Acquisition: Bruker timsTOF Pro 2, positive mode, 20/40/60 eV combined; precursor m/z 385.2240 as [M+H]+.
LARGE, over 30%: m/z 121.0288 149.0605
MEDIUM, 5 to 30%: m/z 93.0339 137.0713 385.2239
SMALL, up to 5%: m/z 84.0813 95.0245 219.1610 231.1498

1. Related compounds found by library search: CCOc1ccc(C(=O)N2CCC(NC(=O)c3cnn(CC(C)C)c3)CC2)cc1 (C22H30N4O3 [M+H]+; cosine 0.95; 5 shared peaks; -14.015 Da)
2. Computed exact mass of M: 384.2161
3. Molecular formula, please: C21H28N4O3
4. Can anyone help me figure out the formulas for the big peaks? 149.0605 C9H9O2+; 137.0713 C7H9N2O+; 121.0288 C7H5O2+; 95.0245 C4H3N2O+; 93.0339 C6H5O+
5. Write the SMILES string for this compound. CCCn1cc(C(=O)NC2CCN(C(=O)c3ccc(OCC)cc3)CC2)cn1
